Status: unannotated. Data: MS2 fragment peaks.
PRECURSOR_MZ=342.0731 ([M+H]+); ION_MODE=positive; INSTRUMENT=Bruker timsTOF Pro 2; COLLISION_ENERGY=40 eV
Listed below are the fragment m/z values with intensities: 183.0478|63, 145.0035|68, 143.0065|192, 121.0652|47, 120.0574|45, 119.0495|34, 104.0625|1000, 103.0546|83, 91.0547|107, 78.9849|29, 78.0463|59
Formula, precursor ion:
C16H18ClFNO2S+
What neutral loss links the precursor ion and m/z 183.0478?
C7H7ClFN
Do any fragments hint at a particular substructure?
91.0547 = benzyl/tropylium
Candidate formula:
C16H17ClFNO2S
Total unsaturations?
8
Functional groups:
secondary amine; benzene ring; aryl fluoride; aryl chloride
Output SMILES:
CS(=O)(=O)CC(NCc1ccc(Cl)c(F)c1)c1ccccc1
